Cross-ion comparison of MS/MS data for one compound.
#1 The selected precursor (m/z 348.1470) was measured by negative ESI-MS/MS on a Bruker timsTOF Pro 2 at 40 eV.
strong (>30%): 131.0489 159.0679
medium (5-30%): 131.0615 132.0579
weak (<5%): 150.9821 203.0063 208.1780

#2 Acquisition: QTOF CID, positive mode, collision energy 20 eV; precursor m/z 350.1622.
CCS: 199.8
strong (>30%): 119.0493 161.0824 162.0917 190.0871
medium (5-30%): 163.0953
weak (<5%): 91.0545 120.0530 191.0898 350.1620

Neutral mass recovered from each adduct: 349.1543 from 348.1470 as [M-H]-, 349.1549 from 350.1622 as [M+H]+.
FORMULA: C19H19N5O2
FRAGMENTS: from the [M-H]- precursor, 159.0679 C8H7N4-, 131.0615 C8H7N2-, 131.0489 C9H7O-
SMILES: Cc1cccc(C(=O)NC(C)C(=O)Nc2ccc(-c3nnc[nH]3)cc2)c1
